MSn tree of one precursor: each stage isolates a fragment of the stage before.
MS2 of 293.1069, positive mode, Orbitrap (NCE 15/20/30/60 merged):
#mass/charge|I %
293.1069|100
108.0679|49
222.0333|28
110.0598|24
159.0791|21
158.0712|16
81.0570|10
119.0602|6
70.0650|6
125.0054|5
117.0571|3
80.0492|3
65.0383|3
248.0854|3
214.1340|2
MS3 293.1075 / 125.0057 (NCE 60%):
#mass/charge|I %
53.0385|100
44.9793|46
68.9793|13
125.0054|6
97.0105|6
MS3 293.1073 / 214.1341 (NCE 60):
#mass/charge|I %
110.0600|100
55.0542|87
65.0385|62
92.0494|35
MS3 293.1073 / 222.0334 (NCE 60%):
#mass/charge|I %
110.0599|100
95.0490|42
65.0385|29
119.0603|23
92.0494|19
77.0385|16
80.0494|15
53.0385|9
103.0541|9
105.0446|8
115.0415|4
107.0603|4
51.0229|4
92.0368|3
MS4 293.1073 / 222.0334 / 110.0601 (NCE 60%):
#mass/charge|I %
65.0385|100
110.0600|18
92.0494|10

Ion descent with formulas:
C13H17N4O2S+, minus C4H9N gives C9H8N3O2S+
{"adduct": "[M+H]+", "formula": "C13H16N4O2S", "smiles": "Cc1ccnc(-n2cc(S(=O)(=O)NC3(C)CC3)cn2)c1"}
